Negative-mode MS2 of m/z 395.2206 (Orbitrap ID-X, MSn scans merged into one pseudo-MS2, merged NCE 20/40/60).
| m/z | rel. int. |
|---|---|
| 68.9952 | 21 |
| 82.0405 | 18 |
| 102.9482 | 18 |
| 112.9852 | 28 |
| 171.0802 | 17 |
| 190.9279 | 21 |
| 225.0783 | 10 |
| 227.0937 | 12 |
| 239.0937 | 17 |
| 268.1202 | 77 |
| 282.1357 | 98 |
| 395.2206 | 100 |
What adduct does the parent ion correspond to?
[M-H]-
Possible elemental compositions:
C18H37FN2O2S2 (-0.4 ppm), C21H28N6O2 (+1.3 ppm), C20H32F4O3 (-2.2 ppm), C21H36N2OS2 (+2.4 ppm); 30 CHNOPSFCl formulas within 5 ppm
Molecular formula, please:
C21H28N6O2
For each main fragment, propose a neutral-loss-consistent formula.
282.1357 C15H16N5O-, 268.1202 C14H14N5O-, 239.0937 C13H11N4O-, 227.0937 C12H11N4O-, 171.0802 C10H9N3-
Output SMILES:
CNc1ncnc2cc(C(=O)N3CCN(CC(=O)N4CCCCC4)CC3)ccc12
